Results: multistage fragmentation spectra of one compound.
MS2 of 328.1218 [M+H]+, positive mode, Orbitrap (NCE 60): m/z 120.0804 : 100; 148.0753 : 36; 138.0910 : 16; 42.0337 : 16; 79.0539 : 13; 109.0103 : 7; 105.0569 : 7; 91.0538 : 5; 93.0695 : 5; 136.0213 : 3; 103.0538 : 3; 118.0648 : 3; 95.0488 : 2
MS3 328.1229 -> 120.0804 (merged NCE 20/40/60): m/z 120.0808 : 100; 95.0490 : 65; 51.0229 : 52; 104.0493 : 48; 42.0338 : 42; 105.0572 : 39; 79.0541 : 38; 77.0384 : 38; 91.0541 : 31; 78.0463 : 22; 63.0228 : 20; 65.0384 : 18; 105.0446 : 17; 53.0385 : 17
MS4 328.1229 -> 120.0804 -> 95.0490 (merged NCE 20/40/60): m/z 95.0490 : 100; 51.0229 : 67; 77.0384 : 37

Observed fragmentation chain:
C16H18N5OS+ -(C8H8N4OS)-> C8H10N+
formula	C16H17N5OS
smiles	CN(C)c1cccc(C(=O)NCc2cn(-c3ccsc3)nn2)c1
